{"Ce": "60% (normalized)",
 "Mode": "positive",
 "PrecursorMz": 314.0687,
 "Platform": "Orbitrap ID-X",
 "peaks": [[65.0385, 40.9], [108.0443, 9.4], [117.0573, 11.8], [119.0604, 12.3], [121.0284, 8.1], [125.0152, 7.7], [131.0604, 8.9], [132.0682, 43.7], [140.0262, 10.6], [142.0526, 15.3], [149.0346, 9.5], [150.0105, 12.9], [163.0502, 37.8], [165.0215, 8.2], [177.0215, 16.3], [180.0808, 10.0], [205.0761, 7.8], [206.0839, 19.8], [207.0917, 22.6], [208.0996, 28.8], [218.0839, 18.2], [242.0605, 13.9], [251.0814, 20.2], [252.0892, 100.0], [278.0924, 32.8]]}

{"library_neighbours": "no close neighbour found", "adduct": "[M+H]+", "formula": "C16H12ClN3O2", "precursor_ion": "C16H13ClN3O2+", "neutral_losses": "ClH (hydrogen chloride) to 278.0924", "diagnostic_ions": "125.0152 = chlorobenzyl", "smiles": "Nc1c(-c2ccc(Cl)cc2)cnn1-c1ccc(C(=O)O)cc1"}
